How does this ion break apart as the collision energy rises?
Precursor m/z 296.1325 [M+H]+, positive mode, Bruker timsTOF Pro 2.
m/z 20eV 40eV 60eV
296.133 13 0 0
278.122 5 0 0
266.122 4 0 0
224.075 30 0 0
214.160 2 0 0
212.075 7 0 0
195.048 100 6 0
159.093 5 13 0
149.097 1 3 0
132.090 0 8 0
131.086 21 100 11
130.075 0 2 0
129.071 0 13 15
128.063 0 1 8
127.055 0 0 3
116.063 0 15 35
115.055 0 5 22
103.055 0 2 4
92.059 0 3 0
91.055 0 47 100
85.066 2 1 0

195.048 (C10H11O2S+) rules the low-energy spectrum, and 91.055 (C7H7+) rules the high-energy one.
1. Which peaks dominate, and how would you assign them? 224.075 C11H14NO2S+; 195.048 C10H11O2S+; 131.086 C10H11+; 129.071 C10H9+; 116.063 C9H8+; 115.055 C9H7+; 91.055 C7H7+
2. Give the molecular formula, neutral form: C15H21NO3S
3. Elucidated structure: CC1(CNS(=O)(=O)c2ccc3c(c2)CCCC3)COC1
4. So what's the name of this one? N-[(3-methyloxetan-3-yl)methyl]-5,6,7,8-tetrahydronaphthalene-2-sulfonamide
